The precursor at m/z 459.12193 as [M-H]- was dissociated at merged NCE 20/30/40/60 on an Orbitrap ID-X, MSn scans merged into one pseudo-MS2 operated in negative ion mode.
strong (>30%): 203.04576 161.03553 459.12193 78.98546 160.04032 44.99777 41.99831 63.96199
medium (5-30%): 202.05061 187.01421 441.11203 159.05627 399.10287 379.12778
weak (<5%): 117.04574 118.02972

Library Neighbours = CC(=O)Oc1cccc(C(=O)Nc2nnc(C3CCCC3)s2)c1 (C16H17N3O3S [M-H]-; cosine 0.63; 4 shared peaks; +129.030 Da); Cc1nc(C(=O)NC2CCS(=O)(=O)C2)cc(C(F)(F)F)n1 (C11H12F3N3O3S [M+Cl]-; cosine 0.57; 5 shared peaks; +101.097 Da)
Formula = C22H24N2O7S
Class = Organoheterocyclic compounds > Isoindoles and derivatives > Isoindolines
Name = Apremilast
Smiles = CCOc1cc(C(CS(C)(=O)=O)N2C(=O)c3cccc(NC(C)=O)c3C2=O)ccc1OC
